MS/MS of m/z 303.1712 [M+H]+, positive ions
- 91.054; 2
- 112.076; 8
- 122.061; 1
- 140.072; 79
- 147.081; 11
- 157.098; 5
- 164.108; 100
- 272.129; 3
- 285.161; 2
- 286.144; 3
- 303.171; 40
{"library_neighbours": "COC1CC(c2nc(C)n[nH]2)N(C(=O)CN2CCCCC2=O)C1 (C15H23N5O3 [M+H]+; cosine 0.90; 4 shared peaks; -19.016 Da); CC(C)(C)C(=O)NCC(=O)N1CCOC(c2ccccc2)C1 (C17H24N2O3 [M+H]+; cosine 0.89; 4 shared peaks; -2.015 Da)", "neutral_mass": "302.1630", "candidate_formulas": "C8H24FN6O3P (+2.5 ppm), C17H22N2O3 (+2.9 ppm), C13H26F3O2P (+5.5 ppm), C11H23N6O2P (+6.3 ppm), C14H23F5O (-9.9 ppm); 22 CHNOPSFCl formulas within 10 ppm", "formula": "C17H22N2O3", "rdbe": "8", "name": "N-[1-(3-methoxyphenyl)cyclopropyl]-1-methyl-2-oxopiperidine-4-carboxamide", "smiles": "COc1cccc(C2(NC(=O)C3CCN(C)C(=O)C3)CC2)c1", "instrument": "Bruker timsTOF Pro 2", "collision_energy": "20 eV", "ccs": "169.9"}
